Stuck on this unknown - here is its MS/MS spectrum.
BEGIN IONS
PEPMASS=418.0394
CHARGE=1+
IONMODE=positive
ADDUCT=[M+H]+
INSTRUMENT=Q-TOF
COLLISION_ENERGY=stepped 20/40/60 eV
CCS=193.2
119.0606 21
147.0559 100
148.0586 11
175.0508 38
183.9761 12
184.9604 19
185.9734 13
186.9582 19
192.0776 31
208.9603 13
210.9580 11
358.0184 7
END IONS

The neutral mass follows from [M+H]+ as 418.0394 - 1.0073 = 417.0321 Da.
The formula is C18H16BrN3O4 (-0.7 ppm, RDBE 12).
The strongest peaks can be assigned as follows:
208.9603 C9H6BrO+, loss of C9H11N3O3
192.0776 C9H10N3O2+, loss of C9H7BrO2
175.0508 C9H7N2O2+, loss of C9H10BrNO2
147.0559 C8H7N2O+, loss of C10H10BrNO3
119.0606 C7H7N2+, loss of C11H10BrNO4
Proposed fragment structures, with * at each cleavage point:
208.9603 *C(=O)CC(*)c1ccc(Br)cc1
192.0776 *NC(=O)Cn1c(=O)[nH]c2ccccc21
175.0508 *C(=O)Cn1c(=O)[nH]c2ccccc21
147.0559 *Cn1c(=O)[nH]c2ccccc21
In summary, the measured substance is O=C(O)CC(NC(=O)Cn1c(=O)[nH]c2ccccc21)c1ccc(Br)cc1, of composition C18H16BrN3O4.
